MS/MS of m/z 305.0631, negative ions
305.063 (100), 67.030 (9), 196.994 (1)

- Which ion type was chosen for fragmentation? [M-H]-
- What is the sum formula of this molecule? C14H15ClN4S
- Fragment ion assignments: 67.030 C3H3N2-
- Present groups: benzene ring, imidazole, thiazole, aryl chloride
- What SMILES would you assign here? c1(Cl)cc(C)c2nc(NCCCn3ccnc3)sc2c1
- Instrument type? Orbitrap ID-X
- Energy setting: 20% (normalized)
